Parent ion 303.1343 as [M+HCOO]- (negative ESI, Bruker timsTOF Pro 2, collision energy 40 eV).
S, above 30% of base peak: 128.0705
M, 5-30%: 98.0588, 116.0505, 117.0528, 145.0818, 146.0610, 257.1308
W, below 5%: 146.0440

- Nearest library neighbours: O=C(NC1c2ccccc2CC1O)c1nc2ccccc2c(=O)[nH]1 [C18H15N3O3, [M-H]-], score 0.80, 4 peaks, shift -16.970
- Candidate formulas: C12H22ClF3 (-0.4 ppm), C15H18N2O2 (-2.8 ppm), C8H15FN8O (+3.1 ppm), C10H21F3N2S (-6.4 ppm); 15 CHNOPSFCl formulas within 10 ppm
- What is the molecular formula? C15H18N2O2
- In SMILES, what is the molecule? C1CC(C(=O)NCc2cc3ccccc3[nH]2)CCO1
